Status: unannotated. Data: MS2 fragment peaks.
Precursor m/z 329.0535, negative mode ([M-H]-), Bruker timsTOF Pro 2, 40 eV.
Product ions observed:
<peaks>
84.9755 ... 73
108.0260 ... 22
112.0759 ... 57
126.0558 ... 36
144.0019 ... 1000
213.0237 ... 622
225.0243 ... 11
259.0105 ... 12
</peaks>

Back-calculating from [M-H]-, 329.0535 + 1.0073 yields a neutral mass of 330.0608 Da.
For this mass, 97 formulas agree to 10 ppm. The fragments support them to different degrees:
C14H16ClFN2O2S +0.8 ppm, 99%
C13H16FN2O3PS +1.4 ppm, 100%
C9H11ClF4N6O -3.4 ppm, 100%
Coverage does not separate C14H16ClFN2O2S from C9H11ClF4N6O; the formula is C14H16ClFN2O2S (+0.8 ppm, RDBE 7).
Explaining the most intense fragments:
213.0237 C9H7ClFN2O-, loss of C5H8OS
144.0019 C6H4ClFN-, loss of C8H11NO2S
126.0558 C6H8NO2-, loss of C8H7ClFNS
112.0759 C6H10NO-, loss of C8H5ClFNOS
84.9755 C3HOS-, loss of C11H14ClFN2O
Suggested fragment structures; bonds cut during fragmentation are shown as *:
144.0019 *Nc1cc(F)ccc1Cl
Final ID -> CCCC(=O)N1CSCC1C(=O)Nc1cc(F)ccc1Cl | C14H16ClFN2O2S
Remember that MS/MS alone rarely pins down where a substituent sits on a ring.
